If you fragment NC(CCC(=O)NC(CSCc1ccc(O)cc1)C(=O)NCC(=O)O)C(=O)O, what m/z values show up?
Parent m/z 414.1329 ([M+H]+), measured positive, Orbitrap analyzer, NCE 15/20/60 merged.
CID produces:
76.0213 734
84.0441 169
107.0489 792
116.0163 208
179.0484 999
285.0906 240
308.0912 410
414.1327 177
